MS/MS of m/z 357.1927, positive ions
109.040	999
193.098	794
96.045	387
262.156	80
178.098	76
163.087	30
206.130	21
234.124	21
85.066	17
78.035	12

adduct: [M+H]+
neutral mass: 356.1848
formula: C19H24N4O3
smiles: Cc1c(C(=O)N2CCC(Oc3ccncc3)C2)cnn1C1CCOCC1
instrument: Bruker timsTOF Pro 2
collision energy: 40 eV
ccs: 195.9
